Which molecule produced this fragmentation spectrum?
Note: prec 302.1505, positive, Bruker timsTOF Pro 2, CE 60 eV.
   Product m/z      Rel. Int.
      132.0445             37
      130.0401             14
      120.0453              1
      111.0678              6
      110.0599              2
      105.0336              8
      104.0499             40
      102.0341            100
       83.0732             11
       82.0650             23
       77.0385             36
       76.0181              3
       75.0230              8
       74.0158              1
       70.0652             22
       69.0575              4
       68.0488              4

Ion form [M+H]+; neutral M computed as 302.1505 - 1.0073 = 301.1432.
Accurate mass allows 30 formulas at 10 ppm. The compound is C16H19N3O3 (+1.9 ppm, 9 rings plus double bonds).
Sub-formulas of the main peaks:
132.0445 C8H6NO+, loss of C8H14N2O2
104.0499 C7H6N+, loss of C9H14N2O3
102.0341 C7H4N+, loss of C9H16N2O3
83.0732 C5H9N+, loss of C11H11N2O3
82.0650 C5H8N+, loss of C11H12N2O3
77.0385 C6H5+, loss of C10H15N3O3; phenyl
70.0652 C4H8N+, loss of C12H12N2O3; pyrrolinium (proline/pyrrolidine immonium)
Assign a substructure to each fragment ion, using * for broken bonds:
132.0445 *COc1ccccc1C#N
104.0499 *c1ccccc1C#N
102.0341 *c1ccccc1C#N
77.0385 *c1ccccc1*
Compound: CN(C)C(=O)C1CCCN1C(=O)COc1ccccc1C#N; Formula: C16H19N3O3
